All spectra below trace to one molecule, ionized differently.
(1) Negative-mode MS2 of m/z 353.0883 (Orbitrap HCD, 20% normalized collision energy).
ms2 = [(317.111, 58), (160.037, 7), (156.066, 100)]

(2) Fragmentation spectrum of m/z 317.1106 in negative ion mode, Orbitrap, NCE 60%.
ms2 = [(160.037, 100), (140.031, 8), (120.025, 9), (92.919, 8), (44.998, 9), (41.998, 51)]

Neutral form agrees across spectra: 318.1189 from 353.0883 as [M+Cl]-; 318.1179 from 317.1106 as [M-H]-.
{"formula": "C14H17F3N2O3", "fragments": "from the [M-H]- precursor, 160.037 C7H5F3N-; 140.031 C7H4F2N-; 120.025 C7H3FN-; 41.998 CNO-", "smiles": "O=C(NCC1(O)CCOCC1)Nc1ccccc1C(F)(F)F"}
